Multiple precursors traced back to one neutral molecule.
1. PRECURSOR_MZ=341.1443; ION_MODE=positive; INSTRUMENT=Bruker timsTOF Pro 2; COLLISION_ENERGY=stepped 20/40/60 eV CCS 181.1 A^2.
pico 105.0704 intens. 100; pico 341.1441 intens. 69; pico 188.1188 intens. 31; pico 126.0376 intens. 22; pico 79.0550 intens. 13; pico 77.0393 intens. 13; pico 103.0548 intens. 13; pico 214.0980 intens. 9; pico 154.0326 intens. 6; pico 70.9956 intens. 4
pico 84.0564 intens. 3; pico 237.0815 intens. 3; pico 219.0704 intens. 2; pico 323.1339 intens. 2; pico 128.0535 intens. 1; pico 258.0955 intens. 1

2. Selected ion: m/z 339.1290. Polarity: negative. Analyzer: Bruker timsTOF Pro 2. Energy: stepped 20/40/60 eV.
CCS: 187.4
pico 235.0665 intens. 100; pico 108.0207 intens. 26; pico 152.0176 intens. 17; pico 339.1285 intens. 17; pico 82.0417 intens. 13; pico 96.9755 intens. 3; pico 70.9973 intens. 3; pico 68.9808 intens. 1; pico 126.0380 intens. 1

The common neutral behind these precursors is 340.1370 from 341.1443 as [M+H]+; 340.1363 from 339.1290 as [M-H]-.
1. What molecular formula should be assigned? C18H20N4OS
2. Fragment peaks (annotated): from the [M+H]+ precursor, 188.1188 C11H14N3+, 126.0376 C6H8NS+, 105.0704 C8H9+, 79.0550 C6H7+, 77.0393 C6H5+
3. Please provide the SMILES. CCc1nc(CC(=O)Nc2ccnn2CCc2ccccc2)cs1
